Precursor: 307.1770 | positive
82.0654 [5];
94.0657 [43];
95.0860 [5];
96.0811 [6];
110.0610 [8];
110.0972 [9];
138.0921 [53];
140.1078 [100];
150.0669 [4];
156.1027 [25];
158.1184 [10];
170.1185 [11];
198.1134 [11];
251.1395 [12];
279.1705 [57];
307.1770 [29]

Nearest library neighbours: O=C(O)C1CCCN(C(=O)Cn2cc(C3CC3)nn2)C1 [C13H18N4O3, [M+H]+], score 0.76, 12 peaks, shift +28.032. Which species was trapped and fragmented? [M+H]+. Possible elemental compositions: C15H22N4O3 (+1.7 ppm), C12H23FN4O4 (-2.0 ppm), C13H27N2O4P (-3.7 ppm), C14H27ClN2O3 (-4.2 ppm), C15H22F4N2 (-7.1 ppm); 15 CHNOPSFCl formulas within 10 ppm. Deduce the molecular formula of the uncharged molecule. C15H22N4O3. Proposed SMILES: O=C(O)CCC1CCCCN1C(=O)Cn1cc(C2CC2)nn1. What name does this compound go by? 3-{1-[2-(4-cyclopropyl-1H-1,2,3-triazol-1-yl)acetyl]piperidin-2-yl}propanoic acid. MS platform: Bruker timsTOF Pro 2. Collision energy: 20/40/60 eV combined. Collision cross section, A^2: 174.3.
